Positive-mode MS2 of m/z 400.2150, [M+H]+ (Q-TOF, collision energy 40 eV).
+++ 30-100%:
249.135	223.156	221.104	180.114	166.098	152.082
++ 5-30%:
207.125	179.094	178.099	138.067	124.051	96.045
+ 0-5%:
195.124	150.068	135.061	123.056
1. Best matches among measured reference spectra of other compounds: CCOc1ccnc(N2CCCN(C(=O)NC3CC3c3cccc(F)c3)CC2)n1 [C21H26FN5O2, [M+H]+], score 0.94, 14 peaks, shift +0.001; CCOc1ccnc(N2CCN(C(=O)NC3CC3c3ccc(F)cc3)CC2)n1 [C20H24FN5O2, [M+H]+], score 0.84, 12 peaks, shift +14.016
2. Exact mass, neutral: 399.2071
3. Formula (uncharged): C21H26FN5O2
4. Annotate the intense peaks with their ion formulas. 249.135 C12H17N4O2+; 221.104 C10H13N4O2+; 96.045 C5H6NO+
5. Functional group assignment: urea; benzene ring; pyrimidine; aryl fluoride
6. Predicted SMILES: C(C)Oc1ccnc(N2CCCN(C(=O)NC3CC3c3ccc(F)cc3)CC2)n1
